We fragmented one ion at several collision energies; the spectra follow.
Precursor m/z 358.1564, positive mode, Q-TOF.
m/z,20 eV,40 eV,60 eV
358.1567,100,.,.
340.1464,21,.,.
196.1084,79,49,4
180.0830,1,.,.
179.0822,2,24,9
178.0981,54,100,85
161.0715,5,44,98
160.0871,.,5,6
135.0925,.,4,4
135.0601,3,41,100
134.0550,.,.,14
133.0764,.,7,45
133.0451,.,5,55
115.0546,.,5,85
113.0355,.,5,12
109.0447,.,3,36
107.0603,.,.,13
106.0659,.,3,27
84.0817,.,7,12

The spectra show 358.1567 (C19H21FN3O3+) as the strongest signal at low energy, with 135.0601 (C9H8F+) taking its place at high energy.
1. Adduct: [M+H]+
2. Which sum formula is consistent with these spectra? C19H20FN3O3
3. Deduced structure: O=C(O)c1cn[nH]c1C1CCCCN1C(=O)CC=Cc1ccc(F)cc1
